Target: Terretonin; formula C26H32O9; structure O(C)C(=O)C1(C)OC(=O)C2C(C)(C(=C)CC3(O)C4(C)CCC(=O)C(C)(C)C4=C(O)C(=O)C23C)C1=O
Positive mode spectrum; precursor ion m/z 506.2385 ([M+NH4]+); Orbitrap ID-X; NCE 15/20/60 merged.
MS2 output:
# MZ;Abund;annotation
95.0852;7;C7H11+
137.0957;5;C9H13O+
175.0755;6;C11H11O2+
177.0546;8;C10H9O3+
237.1275;6;C17H17O+
253.1589;7;C18H21O+
341.1751;13;C21H25O4+
453.1907;7;C26H29O7+
471.2008;21;C26H31O8+
489.2120;100;C26H33O9+
